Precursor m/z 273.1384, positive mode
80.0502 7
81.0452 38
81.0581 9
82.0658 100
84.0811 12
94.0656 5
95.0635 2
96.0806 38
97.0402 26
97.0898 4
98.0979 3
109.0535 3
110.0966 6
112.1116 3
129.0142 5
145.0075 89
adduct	[M+H]+
formula	C11H20N4O2S
diagnostic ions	84.0811 = tetrahydropyridinium (piperidine type)
smiles	CNCC1CCCN(S(=O)(=O)c2cnn(C)c2)C1
instrument	Bruker timsTOF Pro 2
collision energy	60 eV
ccs	160.3
